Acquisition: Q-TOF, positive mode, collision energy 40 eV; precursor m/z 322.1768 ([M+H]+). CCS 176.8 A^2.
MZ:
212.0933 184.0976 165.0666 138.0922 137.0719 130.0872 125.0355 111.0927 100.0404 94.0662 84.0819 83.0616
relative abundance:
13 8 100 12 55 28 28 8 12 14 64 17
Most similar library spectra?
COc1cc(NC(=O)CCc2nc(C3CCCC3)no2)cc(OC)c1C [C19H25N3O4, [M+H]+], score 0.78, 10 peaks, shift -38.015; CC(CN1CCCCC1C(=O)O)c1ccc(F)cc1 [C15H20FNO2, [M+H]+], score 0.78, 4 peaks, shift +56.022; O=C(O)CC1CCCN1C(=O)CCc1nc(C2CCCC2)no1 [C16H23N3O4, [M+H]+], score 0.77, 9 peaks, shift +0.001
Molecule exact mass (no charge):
321.1689
Formula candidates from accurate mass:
C16H23N3O4 (+2.1 ppm), C17H24FN3S (+6.3 ppm), C9H20FN9O3 (+6.9 ppm), C13H27N3O4S (-8.4 ppm), C14H22F3N3O2 (+9.7 ppm); 26 CHNOPSFCl formulas within 10 ppm
Predicted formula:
C16H23N3O4
What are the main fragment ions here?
165.0666 C8H9N2O2+, 137.0719 C7H9N2O+, 130.0872 C6H12NO2+, 125.0355 C5H5N2O2+, 100.0404 C4H6NO2+, 94.0662 C6H8N+, 84.0819 C5H10N+, 83.0616 C4H7N2+
Proposed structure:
O=C(O)C1CCCCN1C(=O)CCc1nc(C2CCCC2)no1
Compound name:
(2R)-1-[3-(3-cyclopentyl-1,2,4-oxadiazol-5-yl)propanoyl]piperidine-2-carboxylic acid
